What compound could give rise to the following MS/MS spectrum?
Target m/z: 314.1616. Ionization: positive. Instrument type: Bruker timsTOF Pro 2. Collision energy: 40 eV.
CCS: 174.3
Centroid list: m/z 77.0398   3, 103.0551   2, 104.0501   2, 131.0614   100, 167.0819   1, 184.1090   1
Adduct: [M+H]+
Formula: C16H19N5O2
Smiles: Cc1noc(C2CCC(CNCc3ccc4cn[nH]c4c3)O2)n1
